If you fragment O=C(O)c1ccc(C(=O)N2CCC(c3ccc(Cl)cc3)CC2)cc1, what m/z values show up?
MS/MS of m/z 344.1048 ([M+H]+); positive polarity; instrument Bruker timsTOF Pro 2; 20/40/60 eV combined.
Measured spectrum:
**Strong [30-100%]** 344.107 [C19H19ClNO3+],149.025 [C8H5O3+]
**Medium [5-30%]** 121.029 [C7H5O2+],125.016 [C7H6Cl+]
**Weak [0-5%]** 129.070 [C10H9+],93.034 [C6H5O+],65.039 [C5H5+],144.094 [C11H12+]
Ion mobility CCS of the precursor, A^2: 190.2
